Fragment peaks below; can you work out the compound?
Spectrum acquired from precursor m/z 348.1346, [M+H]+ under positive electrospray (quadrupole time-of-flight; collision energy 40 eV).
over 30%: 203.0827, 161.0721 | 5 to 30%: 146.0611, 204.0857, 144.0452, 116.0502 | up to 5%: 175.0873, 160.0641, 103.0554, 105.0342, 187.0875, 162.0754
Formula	C20H17N3O3
Groups	amide, lactam, benzene ring
Smiles	CN1C(=O)CCc2cc(NC(=O)c3cc(-c4ccccc4)no3)ccc21
